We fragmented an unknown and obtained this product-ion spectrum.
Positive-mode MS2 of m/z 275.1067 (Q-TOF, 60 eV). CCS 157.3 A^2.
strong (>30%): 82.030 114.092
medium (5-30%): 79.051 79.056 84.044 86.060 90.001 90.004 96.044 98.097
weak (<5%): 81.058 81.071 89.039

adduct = [M+H]+
formula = C11H18N2O4S
smiles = CC(C)C1CN(S(=O)(=O)Cc2ccon2)CCO1
